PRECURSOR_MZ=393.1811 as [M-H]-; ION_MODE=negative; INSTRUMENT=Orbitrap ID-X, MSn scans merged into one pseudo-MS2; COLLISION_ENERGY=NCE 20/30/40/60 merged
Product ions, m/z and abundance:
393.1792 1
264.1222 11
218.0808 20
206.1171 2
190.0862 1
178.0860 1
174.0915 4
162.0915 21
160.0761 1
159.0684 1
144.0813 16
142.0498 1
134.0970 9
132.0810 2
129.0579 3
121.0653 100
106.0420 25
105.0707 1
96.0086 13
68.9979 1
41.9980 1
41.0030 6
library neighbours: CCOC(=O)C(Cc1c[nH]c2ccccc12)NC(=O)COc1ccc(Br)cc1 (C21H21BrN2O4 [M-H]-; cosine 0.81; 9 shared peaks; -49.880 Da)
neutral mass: 394.1893
formula: C23H26N2O4
smiles: CCOC(=O)C(Cc1c[nH]c2ccccc12)NC(=O)COc1ccc(CC)cc1
